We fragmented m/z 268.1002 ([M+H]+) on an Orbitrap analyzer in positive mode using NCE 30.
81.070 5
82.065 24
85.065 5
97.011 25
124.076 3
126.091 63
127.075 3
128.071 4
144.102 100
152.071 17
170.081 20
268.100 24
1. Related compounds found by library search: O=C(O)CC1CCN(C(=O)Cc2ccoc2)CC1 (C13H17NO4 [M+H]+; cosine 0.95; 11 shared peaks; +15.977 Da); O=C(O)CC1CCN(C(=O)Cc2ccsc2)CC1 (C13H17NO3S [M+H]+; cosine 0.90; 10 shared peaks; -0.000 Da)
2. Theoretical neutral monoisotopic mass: 267.0929
3. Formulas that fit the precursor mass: C13H17NO3S (0.0 ppm), C14H10FN5 (+3.4 ppm), C13H15ClFN3 (-3.5 ppm), C10H18FNO4S (-4.2 ppm); 9 CHNOPSFCl formulas within 5 ppm
4. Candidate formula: C13H17NO3S
5. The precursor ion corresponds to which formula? C13H18NO3S+
6. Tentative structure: C(C(=O)O)C1CCN(C(=O)Cc2cccs2)CC1
